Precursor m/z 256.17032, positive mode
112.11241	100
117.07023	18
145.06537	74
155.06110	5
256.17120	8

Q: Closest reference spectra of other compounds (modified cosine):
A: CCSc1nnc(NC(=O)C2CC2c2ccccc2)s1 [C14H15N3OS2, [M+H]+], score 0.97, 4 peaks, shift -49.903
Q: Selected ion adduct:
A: [M+H-H2O]+
Q: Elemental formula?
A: C17H23NO2
Q: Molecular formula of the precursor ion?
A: C17H22NO+
Q: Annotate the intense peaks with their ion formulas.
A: 145.06537 C10H9O+, 117.07023 C9H9+, 112.11241 C7H14N+
Q: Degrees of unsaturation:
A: 7
Q: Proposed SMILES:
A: CC(C)(O)C1CCCN1C(=O)C1CC1c1ccccc1
Q: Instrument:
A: Orbitrap ID-X
Q: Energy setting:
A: 30% (normalized)
